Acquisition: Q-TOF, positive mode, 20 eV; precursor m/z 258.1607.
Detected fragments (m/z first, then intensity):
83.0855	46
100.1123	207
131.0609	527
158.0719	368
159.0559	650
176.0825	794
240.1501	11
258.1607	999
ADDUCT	[M+H]+
FORMULA	C15H19N3O
RDBE	8
GROUPS	amide, benzene ring, pyrazole
NAME	N-cyclohexyl-2-(1H-indazol-3-yl)acetamide
SMILES	O=C(Cc1n[nH]c2ccccc12)NC1CCCCC1
